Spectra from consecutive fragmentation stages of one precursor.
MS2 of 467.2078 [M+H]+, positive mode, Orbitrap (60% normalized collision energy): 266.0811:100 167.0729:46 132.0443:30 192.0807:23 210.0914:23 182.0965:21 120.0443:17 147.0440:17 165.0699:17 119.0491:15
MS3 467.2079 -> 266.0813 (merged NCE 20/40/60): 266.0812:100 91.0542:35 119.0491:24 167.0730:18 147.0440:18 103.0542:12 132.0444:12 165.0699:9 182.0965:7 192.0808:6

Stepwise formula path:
C28H27N4O3+ -(C12H15N3)-> C16H12NO3+
FORMULA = C28H26N4O3
SMILES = O=C(Nc1cccc(C(=O)N2CCC(c3c[nH]c4ncccc34)CC2)c1)C1Cc2ccccc2O1
